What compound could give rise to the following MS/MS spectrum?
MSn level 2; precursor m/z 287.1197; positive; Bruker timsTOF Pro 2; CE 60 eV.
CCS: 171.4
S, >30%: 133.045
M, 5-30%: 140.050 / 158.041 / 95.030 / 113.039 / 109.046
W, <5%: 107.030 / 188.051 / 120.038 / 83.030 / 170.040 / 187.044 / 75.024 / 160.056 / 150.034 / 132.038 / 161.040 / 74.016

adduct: [M+H]+
neutral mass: 286.1118
precursor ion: C16H16FN2O2+
fragments: 188.051 C11H7FNO+, 158.041 C10H5FN+, 113.039 C6H6FO+, 109.046 C7H6F+, 95.030 C6H4F+
diagnostic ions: 109.046 = fluorobenzyl
formula: C16H15FN2O2
rdbe: 10
groups: amide, benzene ring, pyridine, aryl fluoride
smiles: CC1CC1NC(=O)c1ccc(Oc2cccc(F)c2)cn1
